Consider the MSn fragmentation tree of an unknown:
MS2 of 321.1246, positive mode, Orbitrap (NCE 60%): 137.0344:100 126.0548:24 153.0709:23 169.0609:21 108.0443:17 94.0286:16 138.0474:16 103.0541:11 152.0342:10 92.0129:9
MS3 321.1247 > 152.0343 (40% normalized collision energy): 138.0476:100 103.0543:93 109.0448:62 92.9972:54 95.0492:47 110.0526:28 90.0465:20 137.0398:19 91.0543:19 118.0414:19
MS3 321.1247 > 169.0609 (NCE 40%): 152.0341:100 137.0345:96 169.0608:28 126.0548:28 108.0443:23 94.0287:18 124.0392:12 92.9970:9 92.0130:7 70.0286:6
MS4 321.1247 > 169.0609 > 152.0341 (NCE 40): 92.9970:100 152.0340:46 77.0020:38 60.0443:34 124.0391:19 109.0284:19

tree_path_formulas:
C16H18FN2O4+ -(C9H12FNO)-> C7H6NO3+
C16H18FN2O4+ -(C9H9FO)-> C7H9N2O3+ -(H3N)-> C7H6NO3+
{"adduct": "[M+H]+", "formula": "C16H17FN2O4", "smiles": "COc1ccc(C(C)NC(=O)c2c[nH]c(=O)cc2OC)cc1F"}
